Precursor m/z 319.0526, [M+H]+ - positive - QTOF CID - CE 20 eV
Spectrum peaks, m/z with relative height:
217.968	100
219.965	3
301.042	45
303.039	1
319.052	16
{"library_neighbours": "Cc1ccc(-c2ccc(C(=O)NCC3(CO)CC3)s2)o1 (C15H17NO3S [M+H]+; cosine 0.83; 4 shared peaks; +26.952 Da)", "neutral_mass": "318.0441", "formula": "C12H15ClN2O4S", "neutral_losses": "H2O (water) to 301.042", "smiles": "CC1(O)CCN(C(=O)c2ccc(S(N)(=O)=O)c(Cl)c2)C1"}
